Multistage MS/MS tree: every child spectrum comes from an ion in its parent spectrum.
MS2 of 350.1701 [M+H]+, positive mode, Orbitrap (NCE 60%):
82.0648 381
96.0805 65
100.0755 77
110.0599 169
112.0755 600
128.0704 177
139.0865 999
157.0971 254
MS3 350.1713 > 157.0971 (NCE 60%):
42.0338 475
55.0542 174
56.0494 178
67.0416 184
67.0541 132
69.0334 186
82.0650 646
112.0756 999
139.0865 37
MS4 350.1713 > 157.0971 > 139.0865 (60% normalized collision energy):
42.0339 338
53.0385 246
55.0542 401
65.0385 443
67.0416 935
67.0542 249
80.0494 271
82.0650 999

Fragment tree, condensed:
C17H24N3O5+ -(C10H11NO3)-> C7H13N2O2+ -(H2O)-> C7H11N2O+
- So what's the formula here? C17H23N3O5
- Please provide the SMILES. C1CCN(CC(=O)N(C)c2ccccc2C(=O)OC)CC1(O)C(N)=O
